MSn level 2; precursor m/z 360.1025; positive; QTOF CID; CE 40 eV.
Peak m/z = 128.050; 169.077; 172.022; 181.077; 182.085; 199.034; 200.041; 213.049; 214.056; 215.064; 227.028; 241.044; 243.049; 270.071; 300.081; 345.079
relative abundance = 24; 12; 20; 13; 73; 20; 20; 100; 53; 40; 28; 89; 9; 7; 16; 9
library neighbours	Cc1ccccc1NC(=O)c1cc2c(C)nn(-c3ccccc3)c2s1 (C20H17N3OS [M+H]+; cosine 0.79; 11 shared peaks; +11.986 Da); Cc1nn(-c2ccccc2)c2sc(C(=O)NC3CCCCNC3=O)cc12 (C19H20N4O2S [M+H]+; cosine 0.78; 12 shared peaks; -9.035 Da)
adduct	[M+H]+
neutral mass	359.0940
candidate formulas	C13H24F2NO2PS2 (-0.5 ppm), C13H20ClF2NO6 (+1.4 ppm), C17H17N3O4S (+3.5 ppm), C10H20ClFN5O4P (+7.5 ppm); 102 CHNOPSFCl formulas within 10 ppm
formula	C17H17N3O4S
smiles	c1ccccc1-n1nc(C)c2cc(C(=O)NCC(O)C(=O)OC)sc21
name	methyl (2S)-2-hydroxy-3-({3-methyl-1-phenyl-1H-thieno[2,3-c]pyrazol-5-yl}formamido)propanoate
